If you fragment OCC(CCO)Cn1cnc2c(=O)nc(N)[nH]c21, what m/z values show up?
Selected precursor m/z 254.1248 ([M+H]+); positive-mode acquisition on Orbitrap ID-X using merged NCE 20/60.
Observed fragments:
strong (>30%): 152.0568 153.0408 254.1250
medium (5-30%): 43.0178 110.0348 128.0454 135.0301
weak (<5%): 67.0541
